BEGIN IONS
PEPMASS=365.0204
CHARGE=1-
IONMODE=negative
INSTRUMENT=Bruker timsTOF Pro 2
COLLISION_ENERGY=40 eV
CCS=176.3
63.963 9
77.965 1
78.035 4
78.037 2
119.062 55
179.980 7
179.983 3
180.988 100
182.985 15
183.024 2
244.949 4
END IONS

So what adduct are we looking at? [M-H]-
Top-ranked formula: C16H15ClN2O2S2
Tentative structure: O=S(=O)(NC(C)c1ccccn1)c1c(C)sc2ccc(Cl)cc12
